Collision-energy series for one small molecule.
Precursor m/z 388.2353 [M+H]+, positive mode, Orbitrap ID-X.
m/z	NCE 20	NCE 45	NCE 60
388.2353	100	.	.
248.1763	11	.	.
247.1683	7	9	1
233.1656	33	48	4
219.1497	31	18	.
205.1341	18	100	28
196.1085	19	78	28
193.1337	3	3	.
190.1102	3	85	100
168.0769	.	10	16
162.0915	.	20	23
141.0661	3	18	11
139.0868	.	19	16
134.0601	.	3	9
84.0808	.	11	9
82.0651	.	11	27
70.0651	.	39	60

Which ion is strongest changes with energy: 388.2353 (C20H30N5O3+) at the low end, 190.1102 (C11H14N2O+) at the high end.
Question: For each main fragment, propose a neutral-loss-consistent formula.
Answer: 248.1763 C14H22N3O+; 233.1656 C14H21N2O+; 219.1497 C13H19N2O+; 205.1341 C12H17N2O+; 196.1085 C9H14N3O2+; 190.1102 C11H14N2O+; 168.0769 C7H10N3O2+; 162.0915 C10H12NO+
Question: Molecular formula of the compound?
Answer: C20H29N5O3
Question: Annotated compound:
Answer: urapidil
Question: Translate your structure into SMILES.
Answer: C1CN(c2ccccc2OC)CCN1CCCNc1cc(=O)n(C)c(=O)n1C
